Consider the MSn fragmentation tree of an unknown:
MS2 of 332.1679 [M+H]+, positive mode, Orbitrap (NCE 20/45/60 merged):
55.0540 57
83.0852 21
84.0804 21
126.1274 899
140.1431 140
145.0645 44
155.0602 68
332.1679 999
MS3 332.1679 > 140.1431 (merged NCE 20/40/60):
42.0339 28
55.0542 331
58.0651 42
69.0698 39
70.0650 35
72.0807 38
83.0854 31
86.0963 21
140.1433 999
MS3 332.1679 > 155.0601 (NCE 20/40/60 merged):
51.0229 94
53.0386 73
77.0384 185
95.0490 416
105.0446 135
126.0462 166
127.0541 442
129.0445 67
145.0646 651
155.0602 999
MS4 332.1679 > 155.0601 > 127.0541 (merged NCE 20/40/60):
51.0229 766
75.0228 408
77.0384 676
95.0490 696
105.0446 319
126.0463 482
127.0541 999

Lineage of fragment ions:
C19H26NO2S+ -(C10H8O2S)-> C9H18N+
1. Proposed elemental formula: C19H25NO2S
2. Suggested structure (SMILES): CC1CCCN(C(C)CS(=O)(=O)c2ccc3ccccc3c2)C1
